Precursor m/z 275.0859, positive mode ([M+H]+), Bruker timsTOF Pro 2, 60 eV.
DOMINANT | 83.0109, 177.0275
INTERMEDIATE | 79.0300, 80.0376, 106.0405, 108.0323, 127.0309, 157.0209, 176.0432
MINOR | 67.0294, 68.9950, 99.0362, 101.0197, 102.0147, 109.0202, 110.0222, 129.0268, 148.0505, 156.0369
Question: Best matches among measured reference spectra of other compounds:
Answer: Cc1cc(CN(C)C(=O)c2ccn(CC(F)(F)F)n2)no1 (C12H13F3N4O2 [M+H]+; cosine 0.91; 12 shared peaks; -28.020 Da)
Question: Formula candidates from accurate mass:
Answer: C9H9F3N6O (-1.4 ppm), C13H19ClO2S (-2.9 ppm), C7H15FN2O8 (-9.6 ppm); 40 CHNOPSFCl formulas within 10 ppm
Question: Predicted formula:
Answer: C9H9F3N6O
Question: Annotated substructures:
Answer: amide, pyrazole, trifluoromethyl
Question: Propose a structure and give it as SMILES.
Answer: N(Cc1c[nH]nn1)C(=O)c1ccn(CC(F)(F)F)n1
